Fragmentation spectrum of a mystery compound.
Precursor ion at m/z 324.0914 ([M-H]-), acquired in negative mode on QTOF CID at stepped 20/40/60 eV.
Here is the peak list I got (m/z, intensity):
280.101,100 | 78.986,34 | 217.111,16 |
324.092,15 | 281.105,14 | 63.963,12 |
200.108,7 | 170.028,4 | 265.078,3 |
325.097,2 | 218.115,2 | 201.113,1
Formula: C15H19NO5S
Smiles: c1(NC(=O)CC(C)C2CC2)cc(C(=O)O)cc(S(C)(=O)=O)c1
